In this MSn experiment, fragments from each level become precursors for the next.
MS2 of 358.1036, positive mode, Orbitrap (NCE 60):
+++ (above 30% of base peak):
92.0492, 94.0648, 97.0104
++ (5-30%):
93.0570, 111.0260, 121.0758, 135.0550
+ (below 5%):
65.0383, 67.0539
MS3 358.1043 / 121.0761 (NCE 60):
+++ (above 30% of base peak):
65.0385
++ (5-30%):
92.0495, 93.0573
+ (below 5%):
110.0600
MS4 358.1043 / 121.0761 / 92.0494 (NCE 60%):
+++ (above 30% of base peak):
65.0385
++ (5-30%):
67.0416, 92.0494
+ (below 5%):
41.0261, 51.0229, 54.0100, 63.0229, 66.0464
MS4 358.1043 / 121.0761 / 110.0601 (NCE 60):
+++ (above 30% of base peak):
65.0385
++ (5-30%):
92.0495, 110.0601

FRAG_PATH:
C18H20N3OS2+, minus C11H11NOS2 gives C7H9N2+, minus CH3N gives C6H6N+
What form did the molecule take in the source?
[M+H]+
Molecular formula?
C18H19N3OS2
Candidate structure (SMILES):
c1csc(CNC(=O)N(CCc2cccs2)Cc2cccnc2)c1
